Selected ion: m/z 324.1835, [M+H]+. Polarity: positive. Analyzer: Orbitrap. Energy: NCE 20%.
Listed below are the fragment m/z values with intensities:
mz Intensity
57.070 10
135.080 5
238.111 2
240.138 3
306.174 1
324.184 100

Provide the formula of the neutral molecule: C17H26ClN3O
Any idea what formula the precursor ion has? C17H27ClN3O+
What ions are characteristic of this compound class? 57.070 = butyl cation
Notes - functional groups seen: amide; tertiary amine; aniline nitrogen; benzene ring; piperazine; aryl chloride
2D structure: CCN1CCN(c2c(Cl)cccc2NC(=O)C(C)(C)C)CC1
